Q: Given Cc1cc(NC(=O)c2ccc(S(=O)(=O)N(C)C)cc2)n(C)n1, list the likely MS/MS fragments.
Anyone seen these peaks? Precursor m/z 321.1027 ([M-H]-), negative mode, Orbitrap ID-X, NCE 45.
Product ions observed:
80.0266; 114 | 108.0125; 131 | 135.0088; 57 | 138.0673; 163 | 139.9938; 94 | 141.0016; 330 | 213.0909; 1000 | 321.1035; 199
